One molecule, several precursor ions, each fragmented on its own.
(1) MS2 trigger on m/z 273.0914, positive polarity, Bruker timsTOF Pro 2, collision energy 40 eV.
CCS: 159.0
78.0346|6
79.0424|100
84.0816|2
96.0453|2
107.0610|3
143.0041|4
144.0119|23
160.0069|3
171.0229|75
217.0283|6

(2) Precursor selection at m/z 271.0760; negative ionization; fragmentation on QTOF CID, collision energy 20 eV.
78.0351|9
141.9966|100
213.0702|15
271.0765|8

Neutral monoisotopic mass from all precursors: 272.0841 from 273.0914 as [M+H]+; 272.0833 from 271.0760 as [M-H]-.
- Empirical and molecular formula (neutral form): C11H16N2O4S
- What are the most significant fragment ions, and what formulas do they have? from the [M+H]+ precursor, 217.0283 C7H9N2O4S+; 171.0229 C6H7N2O2S+; 144.0119 C5H6NO2S+; 79.0424 C5H5N+; 78.0346 C5H4N+
- Enter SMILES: CCC(C)N(CC(=O)O)S(=O)(=O)c1cccnc1
- Known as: 2-[N-(butan-2-yl)pyridine-3-sulfonamido]acetic acid
